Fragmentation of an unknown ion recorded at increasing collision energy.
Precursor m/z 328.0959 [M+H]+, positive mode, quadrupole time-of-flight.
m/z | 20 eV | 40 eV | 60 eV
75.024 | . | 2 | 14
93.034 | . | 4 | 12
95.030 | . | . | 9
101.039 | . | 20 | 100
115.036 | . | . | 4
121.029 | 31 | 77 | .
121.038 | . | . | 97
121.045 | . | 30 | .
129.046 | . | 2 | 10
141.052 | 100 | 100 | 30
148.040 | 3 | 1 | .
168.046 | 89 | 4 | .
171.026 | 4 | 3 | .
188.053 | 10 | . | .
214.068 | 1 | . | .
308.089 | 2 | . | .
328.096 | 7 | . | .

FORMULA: C16H13F4NO2
SMILES: CC(NC(=O)c1ccccc1OC(F)F)c1ccc(F)cc1F
